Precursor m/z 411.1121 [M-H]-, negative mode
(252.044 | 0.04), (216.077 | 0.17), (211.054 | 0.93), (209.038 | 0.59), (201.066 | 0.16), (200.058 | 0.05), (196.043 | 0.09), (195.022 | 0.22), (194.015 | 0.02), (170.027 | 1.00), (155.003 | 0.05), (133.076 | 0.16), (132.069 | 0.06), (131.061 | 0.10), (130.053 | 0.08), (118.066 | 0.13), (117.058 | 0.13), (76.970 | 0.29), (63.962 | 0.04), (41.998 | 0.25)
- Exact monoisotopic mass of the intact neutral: 412.1205
- Formula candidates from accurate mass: C20H20N4O4S (-2.8 ppm), C9H21F4N8O2PS (+2.9 ppm), C16H16N10O2S (+3.7 ppm), C11H19F6N6O2P (-4.3 ppm), C16H30ClN2O2PS2 (+4.6 ppm); 99 CHNOPSFCl formulas within 5 ppm
- Which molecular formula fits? C20H20N4O4S
- Informative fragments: 41.998 = cyanate
- Connectivity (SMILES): CC(=NNC(=O)c1c(-c2ccccc2)noc1C)c1ccc(NS(C)(=O)=O)cc1
- Which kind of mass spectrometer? Orbitrap ID-X
- CE: 45% (normalized)
